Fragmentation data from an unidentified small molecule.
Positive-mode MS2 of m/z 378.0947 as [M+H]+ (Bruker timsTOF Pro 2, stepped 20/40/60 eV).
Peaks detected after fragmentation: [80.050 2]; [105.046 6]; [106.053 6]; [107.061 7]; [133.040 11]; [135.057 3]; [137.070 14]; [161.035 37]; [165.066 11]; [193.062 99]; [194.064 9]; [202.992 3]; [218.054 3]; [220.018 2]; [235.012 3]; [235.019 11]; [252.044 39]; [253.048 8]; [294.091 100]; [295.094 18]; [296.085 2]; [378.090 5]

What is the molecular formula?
C17H19N3O3S2
SMILES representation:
CCCSc1nc2c(c(=O)[nH]1)C(c1cccs1)C(C(=O)OC)=C(C)N2
Name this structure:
methyl 7-methyl-4-oxo-2-(propylsulfanyl)-5-(thiophen-2-yl)-3H,4H,5H,8H-pyrido[2,3-d]pyrimidine-6-carboxylate
